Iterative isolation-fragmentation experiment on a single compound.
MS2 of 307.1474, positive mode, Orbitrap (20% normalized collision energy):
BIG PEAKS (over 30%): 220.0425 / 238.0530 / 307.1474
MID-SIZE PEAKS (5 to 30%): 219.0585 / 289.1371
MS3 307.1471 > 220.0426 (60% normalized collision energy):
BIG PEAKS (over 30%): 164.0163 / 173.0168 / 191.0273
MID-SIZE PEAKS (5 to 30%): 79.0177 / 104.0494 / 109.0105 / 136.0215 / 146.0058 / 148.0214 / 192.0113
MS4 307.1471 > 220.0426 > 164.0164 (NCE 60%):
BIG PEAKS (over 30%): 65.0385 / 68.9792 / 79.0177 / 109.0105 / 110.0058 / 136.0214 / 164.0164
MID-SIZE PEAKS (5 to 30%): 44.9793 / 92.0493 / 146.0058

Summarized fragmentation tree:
C16H23N2O2S+ -(C5H13N)-> C11H10NO2S+ -(C3H4O)-> C8H6NOS+
1. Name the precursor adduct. [M+H]+
2. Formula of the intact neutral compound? C16H22N2O2S
3. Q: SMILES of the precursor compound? CCn1ccc2sc(C)c(C(=O)NCCC(C)C)c2c1=O
